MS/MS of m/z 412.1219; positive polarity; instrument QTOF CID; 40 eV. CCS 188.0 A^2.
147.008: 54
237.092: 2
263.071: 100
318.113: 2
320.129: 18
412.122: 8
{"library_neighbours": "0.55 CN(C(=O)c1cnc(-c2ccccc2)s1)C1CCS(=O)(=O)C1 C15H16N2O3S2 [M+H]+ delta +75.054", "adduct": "[M+H]+", "formula": "C22H21NO5S", "smiles": "O=C(NCC1CCS(=O)(=O)C1)c1cccc2c(=O)c(C)c(-c3ccccc3)oc12"}
